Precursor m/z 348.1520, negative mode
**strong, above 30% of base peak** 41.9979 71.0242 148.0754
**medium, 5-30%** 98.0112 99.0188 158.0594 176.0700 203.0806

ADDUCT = [M-H]-
FORMULA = C18H21F2N3O2
DIAGNOSTIC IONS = 41.9979 = cyanate
SMILES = O=C(CCc1ccccc1)NCc1nc(C2CCC(F)(F)CC2)no1
INSTRUMENT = Orbitrap ID-X
COLLISION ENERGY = 30% (normalized)
